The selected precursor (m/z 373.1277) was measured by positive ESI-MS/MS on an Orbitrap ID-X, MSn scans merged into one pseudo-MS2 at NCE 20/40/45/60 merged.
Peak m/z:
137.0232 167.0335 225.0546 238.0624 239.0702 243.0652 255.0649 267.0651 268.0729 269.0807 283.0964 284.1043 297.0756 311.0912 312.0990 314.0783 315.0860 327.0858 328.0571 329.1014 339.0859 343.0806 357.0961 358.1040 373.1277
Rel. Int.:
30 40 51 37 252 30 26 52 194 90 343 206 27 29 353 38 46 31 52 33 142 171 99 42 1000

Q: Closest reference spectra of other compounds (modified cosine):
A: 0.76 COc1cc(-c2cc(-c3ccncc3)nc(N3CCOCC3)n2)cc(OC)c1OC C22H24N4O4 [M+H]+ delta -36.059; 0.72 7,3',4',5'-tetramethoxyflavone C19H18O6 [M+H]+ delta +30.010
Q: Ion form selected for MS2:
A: [M+H]+
Q: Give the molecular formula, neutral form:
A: C20H20O7
Q: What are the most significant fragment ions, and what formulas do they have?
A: 343.0806 C18H15O7+; 339.0859 C19H15O6+; 312.0990 C18H16O5+; 284.1043 C17H16O4+; 283.0964 C17H15O4+
Q: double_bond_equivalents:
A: 11
Q: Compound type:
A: Phenylpropanoids and polyketides > Flavonoids
Q: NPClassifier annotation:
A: Shikimates and Phenylpropanoids > Flavonoids
Q: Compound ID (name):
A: 5,7,3',4',5'-Pentamethoxyflavone
Q: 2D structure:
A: COc1cc(OC)c2c(=O)cc(-c3cc(OC)c(OC)c(OC)c3)oc2c1
